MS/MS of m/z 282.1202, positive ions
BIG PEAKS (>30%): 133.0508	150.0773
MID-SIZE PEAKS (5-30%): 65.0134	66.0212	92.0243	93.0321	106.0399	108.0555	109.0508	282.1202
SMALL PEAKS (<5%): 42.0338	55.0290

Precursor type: [M+H]+. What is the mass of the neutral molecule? 281.1124. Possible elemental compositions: C11H21ClFN3S (+0.2 ppm), C11H15N5O4 (+1.8 ppm), C11H23NO3S2 (+3.5 ppm), C14H14F3N3 (-3.8 ppm), C10H20ClN3O4 (-4.7 ppm); 9 CHNOPSFCl formulas within 5 ppm. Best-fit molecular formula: C11H15N5O4. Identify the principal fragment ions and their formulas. 150.0773 C6H8N5+, 133.0508 C6H5N4+. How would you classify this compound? Nucleosides, nucleotides, and analogues / Purine nucleosides. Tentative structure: Cc1nc(N)c2ncn(C3OC(CO)C(O)C3O)c2n1. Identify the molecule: 2-Methyladenosine. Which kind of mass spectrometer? Orbitrap ID-X, MSn scans merged into one pseudo-MS2. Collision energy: merged NCE 20/30/40/60.
